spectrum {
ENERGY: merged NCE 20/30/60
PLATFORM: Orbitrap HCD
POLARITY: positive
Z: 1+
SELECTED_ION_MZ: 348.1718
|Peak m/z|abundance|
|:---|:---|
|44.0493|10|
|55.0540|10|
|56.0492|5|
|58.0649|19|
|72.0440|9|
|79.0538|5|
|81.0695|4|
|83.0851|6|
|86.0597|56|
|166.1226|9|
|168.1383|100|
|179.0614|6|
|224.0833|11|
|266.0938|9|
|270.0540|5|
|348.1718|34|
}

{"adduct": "[M+H-H2O]+", "neutral_mass": "365.1751", "precursor_ion": "C18H23FN3O3+", "fragments": "266.0938 C12H13FN3O3+, 224.0833 C10H11FN3O2+, 168.1383 C10H18NO+, 166.1226 C10H16NO+, 86.0597 C4H8NO+, 58.0649 C3H8N+, 55.0540 C4H7+, 44.0493 C2H6N+", "formula": "C18H24FN3O4", "rdbe": "8", "groups": "amide, alcohol, urea, benzene ring, morpholine, aryl fluoride", "smiles": "NC(=O)c1cc(NC(=O)N2CCOCC2C2CCCCC2O)ccc1F"}
